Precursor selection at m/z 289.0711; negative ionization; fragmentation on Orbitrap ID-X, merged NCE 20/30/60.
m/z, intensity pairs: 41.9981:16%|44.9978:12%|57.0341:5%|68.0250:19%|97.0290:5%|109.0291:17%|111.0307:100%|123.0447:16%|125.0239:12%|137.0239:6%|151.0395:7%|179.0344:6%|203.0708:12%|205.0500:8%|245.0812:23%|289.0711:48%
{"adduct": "[M-H]-", "neutral_mass": "290.0790", "precursor_ion": "C15H13O6-", "fragments": "245.0812 C14H13O4-, 203.0708 C12H11O3-, 125.0239 C6H5O3-, 123.0447 C7H7O2-, 109.0291 C6H5O2-", "formula": "C15H14O6", "rdbe": "9", "class": "Flavans", "np_class": "Shikimates and Phenylpropanoids; Flavonoids; Flavan-3-ols", "groups": "phenol, alcohol, benzene ring", "smiles": "Oc1cc(O)c2c(c1)OC(c1ccc(O)c(O)c1)C(O)C2", "name": "(+)-catechin"}
